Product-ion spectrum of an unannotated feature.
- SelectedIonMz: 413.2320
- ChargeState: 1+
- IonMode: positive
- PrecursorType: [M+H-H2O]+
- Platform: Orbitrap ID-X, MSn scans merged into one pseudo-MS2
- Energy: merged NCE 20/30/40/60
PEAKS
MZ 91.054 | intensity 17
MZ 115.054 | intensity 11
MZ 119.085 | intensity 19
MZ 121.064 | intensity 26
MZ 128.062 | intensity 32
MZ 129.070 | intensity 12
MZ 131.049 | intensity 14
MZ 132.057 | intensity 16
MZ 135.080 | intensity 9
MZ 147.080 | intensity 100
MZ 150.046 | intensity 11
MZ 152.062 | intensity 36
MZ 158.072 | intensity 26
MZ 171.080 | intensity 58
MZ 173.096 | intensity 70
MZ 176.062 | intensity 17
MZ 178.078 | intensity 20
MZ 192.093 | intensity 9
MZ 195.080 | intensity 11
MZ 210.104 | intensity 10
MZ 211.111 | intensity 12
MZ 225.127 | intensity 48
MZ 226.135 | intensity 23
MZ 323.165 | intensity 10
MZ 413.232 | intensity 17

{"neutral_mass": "430.2355", "fragments": "225.127 C16H17O+, 173.096 C12H13O+, 171.080 C12H11O+, 152.062 C12H8+, 147.080 C10H11O+", "formula": "C25H34O6", "rdbe": "9", "class": "Lipids and lipid-like molecules > Steroids and steroid derivatives > Hydroxysteroids", "name": "budesonide", "smiles": "CCCC1OC2CC3C4CCC5=CC(=O)C=CC5(C)C4C(O)CC3(C)C2(C(=O)CO)O1"}
